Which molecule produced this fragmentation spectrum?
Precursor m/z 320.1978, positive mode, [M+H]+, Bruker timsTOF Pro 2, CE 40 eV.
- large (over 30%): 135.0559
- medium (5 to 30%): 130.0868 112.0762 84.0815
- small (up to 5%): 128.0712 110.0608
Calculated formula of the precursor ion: C17H26N3O3+
Note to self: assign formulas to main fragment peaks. 135.0559 C7H7N2O+; 130.0868 C6H12NO2+; 128.0712 C6H10NO2+; 112.0762 C6H10NO+; 84.0815 C5H10N+
Which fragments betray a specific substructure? 84.0815 = tetrahydropyridinium (piperidine type)
Deduce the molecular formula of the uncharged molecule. C17H25N3O3
Substructure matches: ester, urea, pyridine, piperidine
Structure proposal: Cc1cnccc1NC(=O)N1CCCC(C(=O)OC(C)(C)C)C1
